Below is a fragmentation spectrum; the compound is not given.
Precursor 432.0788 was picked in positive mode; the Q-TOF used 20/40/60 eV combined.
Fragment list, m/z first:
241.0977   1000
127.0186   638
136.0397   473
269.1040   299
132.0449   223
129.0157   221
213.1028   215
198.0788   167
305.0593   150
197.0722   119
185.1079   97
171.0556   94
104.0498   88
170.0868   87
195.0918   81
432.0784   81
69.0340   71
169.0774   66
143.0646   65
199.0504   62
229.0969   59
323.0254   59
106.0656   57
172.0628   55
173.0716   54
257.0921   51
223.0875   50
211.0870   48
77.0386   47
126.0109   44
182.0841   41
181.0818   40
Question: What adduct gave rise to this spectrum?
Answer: [M+H]+
Question: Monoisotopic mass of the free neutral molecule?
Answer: 431.0707
Question: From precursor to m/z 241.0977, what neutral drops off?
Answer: C6H6ClNO2S
Question: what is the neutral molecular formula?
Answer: C20H18ClN3O4S
Question: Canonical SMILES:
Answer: Cc1ccc(NC(=O)c2cc(C3CC3)on2)cc1S(=O)(=O)Nc1ccccc1Cl
